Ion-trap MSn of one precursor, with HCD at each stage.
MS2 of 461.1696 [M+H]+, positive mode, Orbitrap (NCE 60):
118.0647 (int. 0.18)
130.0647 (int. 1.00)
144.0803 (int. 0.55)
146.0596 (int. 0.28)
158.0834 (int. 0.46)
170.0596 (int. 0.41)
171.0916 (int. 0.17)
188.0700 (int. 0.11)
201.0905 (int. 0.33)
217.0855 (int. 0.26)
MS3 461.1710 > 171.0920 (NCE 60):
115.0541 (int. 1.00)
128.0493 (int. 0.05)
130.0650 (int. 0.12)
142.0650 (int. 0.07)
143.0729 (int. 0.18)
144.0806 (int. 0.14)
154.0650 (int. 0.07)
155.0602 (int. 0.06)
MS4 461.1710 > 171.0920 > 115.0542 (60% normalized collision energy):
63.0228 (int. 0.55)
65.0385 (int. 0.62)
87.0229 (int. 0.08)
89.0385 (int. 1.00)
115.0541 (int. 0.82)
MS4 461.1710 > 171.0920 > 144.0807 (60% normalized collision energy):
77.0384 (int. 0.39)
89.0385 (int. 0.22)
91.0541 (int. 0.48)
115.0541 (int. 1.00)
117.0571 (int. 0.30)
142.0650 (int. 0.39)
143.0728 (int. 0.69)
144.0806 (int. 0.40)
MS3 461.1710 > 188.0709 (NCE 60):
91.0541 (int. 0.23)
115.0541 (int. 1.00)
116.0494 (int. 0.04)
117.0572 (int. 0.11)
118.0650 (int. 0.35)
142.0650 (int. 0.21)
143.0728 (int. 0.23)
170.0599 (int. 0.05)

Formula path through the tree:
C26H25N2O6+ -(C15H14O6)-> C11H11N2+ -(C2H4N2)-> C9H7+
C26H25N2O6+ -(C15H14O6)-> C11H11N2+ -(CHN)-> C10H10N+
C26H25N2O6+ -(C15H15NO4)-> C11H10NO2+
{"formula": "C26H24N2O6", "smiles": "c12c(c3ccc(OCC(=O)NC(Cc4c[nH]c5ccccc45)C(=O)O)c(C)c3oc1=O)CCC2", "name": "EiM07-17170"}
